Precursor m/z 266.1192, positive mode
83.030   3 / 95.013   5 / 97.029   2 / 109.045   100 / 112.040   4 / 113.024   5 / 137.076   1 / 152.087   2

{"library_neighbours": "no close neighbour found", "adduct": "[M+H]+", "formula": "C14H16FNO3", "diagnostic_ions": "109.045 = fluorobenzyl", "smiles": "CC(Cc1ccccc1F)NC(=O)C1(C(=O)O)CC1", "name": "1-{[1-(2-fluorophenyl)propan-2-yl]carbamoyl}cyclopropane-1-carboxylic acid", "instrument": "Bruker timsTOF Pro 2", "collision_energy": "40 eV", "ccs": "154.3"}
